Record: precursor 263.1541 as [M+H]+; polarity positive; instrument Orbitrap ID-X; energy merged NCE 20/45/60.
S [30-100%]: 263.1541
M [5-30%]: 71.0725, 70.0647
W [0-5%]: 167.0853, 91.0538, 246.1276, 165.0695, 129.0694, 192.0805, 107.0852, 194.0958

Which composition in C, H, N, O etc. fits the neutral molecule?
C18H18N2
What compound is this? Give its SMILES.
N#CC(c1ccccc1)(c1ccccc1)C1CCNC1
Proposed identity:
(S)-2,2-diphenyl-2-(pyrrolidin-3-yl)acetonitrile
